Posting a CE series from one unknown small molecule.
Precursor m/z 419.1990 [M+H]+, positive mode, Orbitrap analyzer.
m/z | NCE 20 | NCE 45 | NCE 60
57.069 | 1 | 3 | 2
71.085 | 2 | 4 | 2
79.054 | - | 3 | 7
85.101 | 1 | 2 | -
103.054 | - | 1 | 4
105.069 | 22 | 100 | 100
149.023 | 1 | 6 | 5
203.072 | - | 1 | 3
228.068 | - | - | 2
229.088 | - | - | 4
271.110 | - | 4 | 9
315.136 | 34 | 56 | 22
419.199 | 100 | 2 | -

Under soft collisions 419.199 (C23H24FN6O+) leads; under hard collisions 105.069 (C8H9+) leads.
Annotate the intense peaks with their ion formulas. 315.136 C15H16FN6O+; 105.069 C8H9+. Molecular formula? C23H23FN6O. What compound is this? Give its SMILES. CC(Nc1nc(N2CCOCC2)c2cnn(-c3ccc(F)cc3)c2n1)c1ccccc1.
